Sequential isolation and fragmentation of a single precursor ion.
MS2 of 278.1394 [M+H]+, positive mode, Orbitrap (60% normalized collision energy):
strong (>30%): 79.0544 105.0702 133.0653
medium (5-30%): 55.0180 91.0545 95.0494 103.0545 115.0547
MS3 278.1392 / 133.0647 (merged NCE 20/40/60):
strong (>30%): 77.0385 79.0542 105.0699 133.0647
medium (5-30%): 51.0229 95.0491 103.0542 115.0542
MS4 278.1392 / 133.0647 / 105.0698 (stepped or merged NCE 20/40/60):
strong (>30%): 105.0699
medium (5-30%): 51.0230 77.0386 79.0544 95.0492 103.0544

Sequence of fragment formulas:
C15H20NO4+, minus C6H11NO3 gives C9H9O+, minus CO gives C8H9+
- What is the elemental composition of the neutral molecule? C15H19NO4
- Deduced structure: CCc1ccccc1C(=O)N1CCC(OC)(C(=O)O)C1
